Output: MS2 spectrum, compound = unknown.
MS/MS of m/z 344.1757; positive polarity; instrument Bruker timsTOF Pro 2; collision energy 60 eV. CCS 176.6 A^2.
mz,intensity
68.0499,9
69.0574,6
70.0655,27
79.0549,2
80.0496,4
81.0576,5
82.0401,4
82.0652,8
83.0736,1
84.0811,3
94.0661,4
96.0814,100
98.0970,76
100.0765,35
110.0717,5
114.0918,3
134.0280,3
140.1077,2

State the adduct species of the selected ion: [M+H]+
Candidate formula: C14H25N5O3S
Functional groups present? tertiary amine, sulfonamide, piperidine, morpholine
What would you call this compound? 4-({1-[(1-ethyl-1H-1,2,4-triazol-5-yl)methyl]piperidin-3-yl}sulfonyl)morpholine
Deduced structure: CCn1ncnc1CN1CCCC(S(=O)(=O)N2CCOCC2)C1
